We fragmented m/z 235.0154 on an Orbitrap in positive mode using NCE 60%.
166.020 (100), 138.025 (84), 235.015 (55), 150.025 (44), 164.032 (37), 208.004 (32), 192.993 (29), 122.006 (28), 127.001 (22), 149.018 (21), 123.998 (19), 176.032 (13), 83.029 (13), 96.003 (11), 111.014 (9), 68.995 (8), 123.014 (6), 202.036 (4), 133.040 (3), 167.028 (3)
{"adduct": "[M+H]+", "formula": "C8H5F3N2OS", "fragments": "166.020 C7H6N2OS+; 150.025 C7H6N2S+; 138.025 C6H6N2S+; 123.014 C6H5NS+; 122.006 C6H4NS+; 68.995 CF3+", "groups": "benzene ring; thiazole; trifluoromethyl", "smiles": "Nc1nc2ccc(OC(F)(F)F)cc2s1", "name": "riluzole"}
